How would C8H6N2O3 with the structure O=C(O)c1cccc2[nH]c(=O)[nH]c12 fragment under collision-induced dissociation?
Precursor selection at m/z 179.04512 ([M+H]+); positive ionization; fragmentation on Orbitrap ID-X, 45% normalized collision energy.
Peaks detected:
over 30%: 105.04452; 151.05006
5 to 30%: 161.03429; 179.04520
up to 5%: 86.00332; 133.03960
